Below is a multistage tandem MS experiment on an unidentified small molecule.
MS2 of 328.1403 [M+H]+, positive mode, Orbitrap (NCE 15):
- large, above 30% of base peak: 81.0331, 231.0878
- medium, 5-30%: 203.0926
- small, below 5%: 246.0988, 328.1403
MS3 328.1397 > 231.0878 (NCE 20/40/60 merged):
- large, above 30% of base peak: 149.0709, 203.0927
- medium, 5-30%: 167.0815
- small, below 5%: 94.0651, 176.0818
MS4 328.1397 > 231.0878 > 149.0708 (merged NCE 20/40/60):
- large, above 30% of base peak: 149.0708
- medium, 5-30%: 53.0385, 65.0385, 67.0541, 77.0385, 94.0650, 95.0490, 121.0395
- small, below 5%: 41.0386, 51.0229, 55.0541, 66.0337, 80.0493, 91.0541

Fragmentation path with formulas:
C16H18N5O3+ -(C5H7NO)-> C11H11N4O2+
1. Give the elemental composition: C16H17N5O3
2. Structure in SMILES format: c1coc(CNC(=O)Cn2ncn3nc4c(c3c2=O)CCCC4)c1
